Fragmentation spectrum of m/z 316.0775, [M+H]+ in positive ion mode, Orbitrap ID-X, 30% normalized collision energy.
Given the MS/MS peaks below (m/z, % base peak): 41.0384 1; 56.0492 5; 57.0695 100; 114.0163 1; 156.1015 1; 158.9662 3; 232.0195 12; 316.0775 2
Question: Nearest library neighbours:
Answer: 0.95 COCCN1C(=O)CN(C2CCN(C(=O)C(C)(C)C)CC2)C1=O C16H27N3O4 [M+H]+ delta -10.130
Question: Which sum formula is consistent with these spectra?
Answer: C14H18ClNO3S
Question: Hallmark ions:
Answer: 57.0695 = butyl cation
Question: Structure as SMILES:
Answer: CC(C)(C)C(=O)N1CC(S(=O)(=O)c2ccc(Cl)cc2)C1
